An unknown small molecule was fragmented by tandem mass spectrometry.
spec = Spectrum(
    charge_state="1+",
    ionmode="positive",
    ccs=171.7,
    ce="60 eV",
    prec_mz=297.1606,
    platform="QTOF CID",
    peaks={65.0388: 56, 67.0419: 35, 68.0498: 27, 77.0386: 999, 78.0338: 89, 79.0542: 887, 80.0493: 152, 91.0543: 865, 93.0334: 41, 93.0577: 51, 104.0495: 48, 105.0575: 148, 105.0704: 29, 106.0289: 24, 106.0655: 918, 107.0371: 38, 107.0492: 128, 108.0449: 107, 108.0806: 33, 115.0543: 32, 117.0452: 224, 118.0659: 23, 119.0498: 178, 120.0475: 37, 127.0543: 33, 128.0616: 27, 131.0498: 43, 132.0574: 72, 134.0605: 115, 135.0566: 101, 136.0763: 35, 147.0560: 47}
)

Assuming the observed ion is [M+H]+, M is 297.1606 - 1.0073 = 296.1533 Da.
23 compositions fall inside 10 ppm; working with C18H20N2O2 (+2.9 ppm; RDBE 10).
Interpreting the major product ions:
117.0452 C7H5N2+, loss of C11H16O2
106.0655 C7H8N+, loss of C11H13NO2
91.0543 C7H7+, loss of C11H14N2O2
79.0542 C6H7+, loss of C12H14N2O2
77.0386 C6H5+, loss of C12H16N2O2; phenyl
Annotation: O=C(c1cc[nH]c1C1CC1)N1CCC(Oc2ccccc2)C1, C18H20N2O2
